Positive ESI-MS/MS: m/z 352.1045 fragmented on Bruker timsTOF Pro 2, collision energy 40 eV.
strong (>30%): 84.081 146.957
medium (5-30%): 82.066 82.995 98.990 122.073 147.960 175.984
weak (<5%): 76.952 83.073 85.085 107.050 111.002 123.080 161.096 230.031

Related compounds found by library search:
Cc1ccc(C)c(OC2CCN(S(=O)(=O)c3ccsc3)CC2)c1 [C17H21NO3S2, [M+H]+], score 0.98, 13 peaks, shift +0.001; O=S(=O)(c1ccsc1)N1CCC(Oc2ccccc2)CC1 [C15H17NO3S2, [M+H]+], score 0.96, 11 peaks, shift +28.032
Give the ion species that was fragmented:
[M+H]+
Monoisotopic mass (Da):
351.0963
Formula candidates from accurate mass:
C17H21NO3S2 (+2.7 ppm), C10H15F6N5S (+5.7 ppm), C9H18ClN9O2S (-5.8 ppm), C12H19F2N5OS2 (-7.6 ppm); 91 CHNOPSFCl formulas within 10 ppm
Formula:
C17H21NO3S2
What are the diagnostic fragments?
84.081 = tetrahydropyridinium (piperidine type)
How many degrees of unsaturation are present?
8
Structure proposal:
Cc1ccc(OC2CCN(S(=O)(=O)c3ccsc3)CC2)cc1C
